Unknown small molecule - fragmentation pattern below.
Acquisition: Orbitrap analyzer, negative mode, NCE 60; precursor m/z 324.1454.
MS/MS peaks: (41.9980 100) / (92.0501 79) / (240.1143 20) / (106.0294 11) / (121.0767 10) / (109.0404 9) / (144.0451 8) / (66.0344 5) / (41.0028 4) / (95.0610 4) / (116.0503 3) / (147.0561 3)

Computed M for [M-H]-: 324.1454 + 1.0073 = 325.1527
Accurate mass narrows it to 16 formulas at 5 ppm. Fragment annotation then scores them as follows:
C12H19F4N5O +0.3 ppm, 94%
C9H23N7O4S -1.7 ppm, 90%
C10H24N5O5P +3.6 ppm, 90%
C17H19N5O2 -3.7 ppm, 100%
The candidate C17H19N5O2 wins on explained fragment intensity; error -3.7 ppm, RDBE 11.
Fragment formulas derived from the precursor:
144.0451 C9H6NO-, loss of C8H12N4O
116.0503 C8H6N-, loss of C9H12N4O2
109.0404 C5H5N2O-, loss of C12H13N3O
95.0610 C5H7N2-, loss of C12H11N3O2
92.0501 C6H6N-, loss of C11H12N4O2
66.0344 C4H4N-, loss of C13H14N4O2
41.9980 CNO-, loss of C16H18N4O; cyanate
41.0028 C2HO-, loss of C15H17N5O
Fragmentation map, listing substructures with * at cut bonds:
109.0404 *C1=C(C)NC(=O)NC1*
95.0610 *c1cn(C)nc1C
92.0501 *Nc1ccccc1
Everything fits CC1=C(C(=O)Nc2ccccc2)C(c2cn(C)nc2C)NC(=O)N1, a C17H19N5O2 molecule.
